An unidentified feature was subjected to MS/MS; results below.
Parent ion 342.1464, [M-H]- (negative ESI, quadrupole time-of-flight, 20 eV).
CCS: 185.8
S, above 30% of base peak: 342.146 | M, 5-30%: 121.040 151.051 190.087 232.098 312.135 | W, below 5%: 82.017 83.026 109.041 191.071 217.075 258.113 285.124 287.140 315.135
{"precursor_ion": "C18H20N3O4-", "formula": "C18H21N3O4", "groups": "amide; methoxy; benzene ring; pyrazole", "smiles": "COc1ccc(C(=O)NC2COCC2Oc2cn[nH]c2)cc1C1CC1", "name": "3-cyclopropyl-4-methoxy-N-[(3S,4S)-4-(1H-pyrazol-4-yloxy)oxolan-3-yl]benzamide"}
